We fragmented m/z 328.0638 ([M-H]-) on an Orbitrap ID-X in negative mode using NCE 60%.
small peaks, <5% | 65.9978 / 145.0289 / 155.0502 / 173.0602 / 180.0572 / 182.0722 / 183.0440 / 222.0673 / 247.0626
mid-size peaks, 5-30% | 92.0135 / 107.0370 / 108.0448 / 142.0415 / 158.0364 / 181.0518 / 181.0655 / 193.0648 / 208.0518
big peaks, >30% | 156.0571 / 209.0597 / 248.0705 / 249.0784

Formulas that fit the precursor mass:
C12H13ClF5N3 (-2.2 ppm), C17H15NO4S (-3.4 ppm), C14H17Cl2N3O2 (+3.9 ppm); 40 CHNOPSFCl formulas within 5 ppm
Candidate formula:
C17H15NO4S
Label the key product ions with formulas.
156.0571 C11H8O-, 108.0448 C6H6NO-, 107.0370 C6H5NO-
Substructure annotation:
phenol, methoxy, aniline nitrogen, sulfonamide, benzene ring
Structure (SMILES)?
COc1ccc2cc(S(=O)(=O)Nc3cccc(O)c3)ccc2c1
